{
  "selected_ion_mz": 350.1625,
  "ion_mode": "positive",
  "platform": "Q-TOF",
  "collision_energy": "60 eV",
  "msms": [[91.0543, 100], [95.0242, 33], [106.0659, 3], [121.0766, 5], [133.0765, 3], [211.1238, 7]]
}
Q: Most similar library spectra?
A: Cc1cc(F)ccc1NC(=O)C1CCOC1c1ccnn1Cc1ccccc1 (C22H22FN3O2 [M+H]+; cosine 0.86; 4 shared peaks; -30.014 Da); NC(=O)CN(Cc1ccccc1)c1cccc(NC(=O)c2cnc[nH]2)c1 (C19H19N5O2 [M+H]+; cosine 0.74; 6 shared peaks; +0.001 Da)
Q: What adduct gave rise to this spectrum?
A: [M+H]+
Q: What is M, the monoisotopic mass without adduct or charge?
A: 349.1539
Q: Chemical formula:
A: C19H19N5O2
Q: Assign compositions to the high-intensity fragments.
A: 211.1238 C14H15N2+; 121.0766 C7H9N2+; 95.0242 C4H3N2O+; 91.0543 C7H7+
Q: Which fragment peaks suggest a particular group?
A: 91.0543 = benzyl/tropylium
Q: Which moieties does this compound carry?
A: amide; aniline nitrogen; benzene ring; pyrazole
Q: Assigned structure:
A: NC(=O)CN(Cc1ccccc1)c1cccc(NC(=O)c2cc[nH]n2)c1
